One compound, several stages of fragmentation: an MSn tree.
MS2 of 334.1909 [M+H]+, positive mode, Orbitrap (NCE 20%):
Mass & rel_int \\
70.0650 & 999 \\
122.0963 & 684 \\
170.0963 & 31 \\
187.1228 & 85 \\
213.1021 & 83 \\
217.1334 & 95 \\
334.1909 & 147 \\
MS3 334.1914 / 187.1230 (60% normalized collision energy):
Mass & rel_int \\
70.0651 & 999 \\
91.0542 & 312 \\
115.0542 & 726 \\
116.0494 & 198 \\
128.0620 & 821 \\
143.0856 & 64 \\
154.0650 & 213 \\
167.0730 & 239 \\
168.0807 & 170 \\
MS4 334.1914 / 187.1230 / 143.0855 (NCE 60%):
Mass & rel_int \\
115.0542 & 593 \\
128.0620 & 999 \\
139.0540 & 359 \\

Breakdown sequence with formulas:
C21H24N3O+, minus C9H9NO gives C12H15N2+, minus CH4N2 gives C11H11+
1. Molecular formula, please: C21H23N3O
2. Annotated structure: CCc1ccc(NC(=O)N2CCCC2C(C#N)c2ccccc2)cc1
